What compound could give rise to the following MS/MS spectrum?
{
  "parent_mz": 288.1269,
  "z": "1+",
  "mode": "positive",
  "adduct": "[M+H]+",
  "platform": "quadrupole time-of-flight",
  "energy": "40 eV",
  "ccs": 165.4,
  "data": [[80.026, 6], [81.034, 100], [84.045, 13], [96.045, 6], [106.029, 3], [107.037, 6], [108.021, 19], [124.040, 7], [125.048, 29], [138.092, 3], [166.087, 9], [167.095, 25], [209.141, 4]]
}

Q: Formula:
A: C13H21NO4S
Q: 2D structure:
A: CC(C)N(C(=O)c1ccc(CS(C)(=O)=O)o1)C(C)C
Q: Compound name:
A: 5-(methanesulfonylmethyl)-N,N-bis(propan-2-yl)furan-2-carboxamide
